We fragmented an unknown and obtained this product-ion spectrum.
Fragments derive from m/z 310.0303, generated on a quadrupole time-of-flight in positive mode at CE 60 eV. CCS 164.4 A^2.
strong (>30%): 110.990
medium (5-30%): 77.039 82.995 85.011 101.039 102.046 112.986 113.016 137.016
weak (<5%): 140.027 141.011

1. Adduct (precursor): [M+H]+
2. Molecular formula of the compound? C14H12ClNO3S
3. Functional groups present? carboxylic acid; amide; benzene ring; thiophene; aryl chloride
4. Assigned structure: O=C(O)CC(NC(=O)c1ccsc1)c1ccccc1Cl
